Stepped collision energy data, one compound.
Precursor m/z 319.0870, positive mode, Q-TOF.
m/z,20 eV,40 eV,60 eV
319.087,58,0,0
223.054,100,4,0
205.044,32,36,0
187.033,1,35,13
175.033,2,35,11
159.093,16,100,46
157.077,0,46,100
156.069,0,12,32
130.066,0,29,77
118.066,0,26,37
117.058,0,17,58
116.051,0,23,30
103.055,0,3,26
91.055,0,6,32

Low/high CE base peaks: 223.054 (C10H11N2O2S+) / 157.077 (C10H9N2+).
ADDUCT: [M+H]+
FRAGMENTS: 223.054 C10H11N2O2S+; 205.044 C10H9N2OS+; 187.033 C10H7N2S+; 175.033 C9H7N2S+; 159.093 C10H11N2+; 157.077 C10H9N2+; 91.055 C7H7+
FORMULA: C14H14N4O3S
SMILES: Cc1nc(CS(=O)(=O)c2nccn2-c2ccccc2C)no1
